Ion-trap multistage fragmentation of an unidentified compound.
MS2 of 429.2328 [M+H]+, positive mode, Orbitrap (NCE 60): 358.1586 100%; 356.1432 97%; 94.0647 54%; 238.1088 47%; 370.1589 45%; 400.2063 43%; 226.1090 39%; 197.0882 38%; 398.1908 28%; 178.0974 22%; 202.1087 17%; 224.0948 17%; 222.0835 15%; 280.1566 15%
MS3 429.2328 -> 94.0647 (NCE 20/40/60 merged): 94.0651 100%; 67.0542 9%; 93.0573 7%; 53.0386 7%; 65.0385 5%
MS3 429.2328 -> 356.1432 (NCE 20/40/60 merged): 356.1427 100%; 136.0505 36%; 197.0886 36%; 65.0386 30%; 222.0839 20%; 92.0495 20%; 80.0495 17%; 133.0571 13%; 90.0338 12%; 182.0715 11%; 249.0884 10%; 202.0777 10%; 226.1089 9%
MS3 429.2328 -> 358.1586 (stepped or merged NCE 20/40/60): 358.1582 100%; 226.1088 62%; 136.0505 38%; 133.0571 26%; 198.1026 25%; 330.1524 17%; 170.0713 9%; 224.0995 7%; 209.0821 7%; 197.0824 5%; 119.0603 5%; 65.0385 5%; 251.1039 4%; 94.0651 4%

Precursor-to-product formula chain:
C21H27F2N8+ -(C4H11N)-> C17H16F2N7+
C21H27F2N8+ -(C4H9N)-> C17H18F2N7+
1. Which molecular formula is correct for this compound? C21H26F2N8
2. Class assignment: Pyrazolopyridines
3. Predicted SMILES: CC(C)n1ncc2cnc(Nc3cc(C4CCNC4)nc(N4CCC(F)(F)C4)n3)cc21
